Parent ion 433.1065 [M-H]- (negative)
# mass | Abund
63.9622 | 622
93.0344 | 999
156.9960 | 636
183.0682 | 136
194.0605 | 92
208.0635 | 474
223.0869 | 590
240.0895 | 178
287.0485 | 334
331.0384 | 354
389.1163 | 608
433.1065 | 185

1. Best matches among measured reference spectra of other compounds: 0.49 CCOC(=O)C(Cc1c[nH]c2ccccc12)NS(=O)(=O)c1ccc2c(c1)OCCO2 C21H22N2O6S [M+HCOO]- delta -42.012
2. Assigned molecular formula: C20H22N2O7S
3. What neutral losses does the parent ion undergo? CO2 (carbon dioxide) to 389.1163
4. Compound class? Benzene and substituted derivatives / Benzoic acids and derivatives
5. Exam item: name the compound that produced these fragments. Sivelestat
6. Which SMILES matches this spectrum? CC(C)(C)C(=O)Oc1ccc(S(=O)(=O)Nc2ccccc2C(=O)NCC(=O)O)cc1
7. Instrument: Orbitrap ID-X, MSn scans merged into one pseudo-MS2
8. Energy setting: stepped or merged NCE 20/30/40/60
